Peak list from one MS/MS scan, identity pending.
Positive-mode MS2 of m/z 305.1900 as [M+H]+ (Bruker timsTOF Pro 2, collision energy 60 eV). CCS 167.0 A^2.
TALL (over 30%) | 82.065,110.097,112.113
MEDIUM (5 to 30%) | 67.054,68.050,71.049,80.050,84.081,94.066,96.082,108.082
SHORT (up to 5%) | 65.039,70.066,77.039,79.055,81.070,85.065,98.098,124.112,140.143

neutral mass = 304.1821
precursor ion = C14H29N2O3S+
fragments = 112.113 C7H14N+; 110.097 C7H12N+; 108.082 C7H10N+; 96.082 C6H10N+; 84.081 C5H10N+; 82.065 C5H8N+; 71.049 C4H7O+; 67.054 C5H7+
diagnostic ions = 84.081 = tetrahydropyridinium (piperidine type)
formula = C14H28N2O3S
rdbe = 2
groups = tertiary amine; sulfonamide; piperidine
smiles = CN(C)CCC1CCN(S(=O)(=O)CC2CCCO2)CC1
name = dimethyl(2-{1-[(oxolan-2-yl)methanesulfonyl]piperidin-4-yl}ethyl)amine
